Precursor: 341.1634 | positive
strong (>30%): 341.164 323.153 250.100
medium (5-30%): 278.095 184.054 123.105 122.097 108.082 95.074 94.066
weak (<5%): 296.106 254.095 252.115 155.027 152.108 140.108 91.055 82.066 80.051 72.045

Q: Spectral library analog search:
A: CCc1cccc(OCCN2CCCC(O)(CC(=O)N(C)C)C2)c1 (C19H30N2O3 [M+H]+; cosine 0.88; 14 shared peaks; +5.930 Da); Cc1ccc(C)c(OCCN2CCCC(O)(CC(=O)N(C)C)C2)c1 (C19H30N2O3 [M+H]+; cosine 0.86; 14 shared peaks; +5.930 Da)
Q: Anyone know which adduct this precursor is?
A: [M+H]+
Q: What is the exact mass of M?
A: 340.1554
Q: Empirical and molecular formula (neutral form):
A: C17H25ClN2O3
Q: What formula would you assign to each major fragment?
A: 323.153 C17H24ClN2O2+, 250.100 C14H17ClNO+, 95.074 C6H9N+
Q: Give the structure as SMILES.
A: CN(C)C(=O)CC1(O)CCCN(CCOc2ccc(Cl)cc2)C1
Q: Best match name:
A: 2-{1-[2-(4-chlorophenoxy)ethyl]-3-hydroxypiperidin-3-yl}-N,N-dimethylacetamide
Q: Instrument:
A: Bruker timsTOF Pro 2
Q: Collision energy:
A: stepped 20/40/60 eV
Q: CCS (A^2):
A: 183.4
